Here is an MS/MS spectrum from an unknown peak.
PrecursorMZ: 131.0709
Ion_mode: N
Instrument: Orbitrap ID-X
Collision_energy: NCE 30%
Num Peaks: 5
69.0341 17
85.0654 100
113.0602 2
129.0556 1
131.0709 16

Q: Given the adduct [M-H]-, what is the neutral mass? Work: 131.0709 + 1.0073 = 132.0782 Da.
Searching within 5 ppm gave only C6H12O3 (-3.5 ppm, RDBE 1), so the assignment is unambiguous.
Key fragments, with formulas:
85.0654 C5H9O-, loss of formic acid (or H2O + CO) (CH2O2)
69.0341 C4H5O-, loss of C2H6O2
Pieces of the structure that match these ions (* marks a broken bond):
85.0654 *C(O)CC(C)C
Q: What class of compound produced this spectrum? Lipids and lipid-like molecules > Fatty Acyls > Fatty acids and conjugates
Pretty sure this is (R)-2-Hydroxy-4-methylpentanoic acid, C6H12O3, SMILES CC(C)CC(O)C(=O)O.
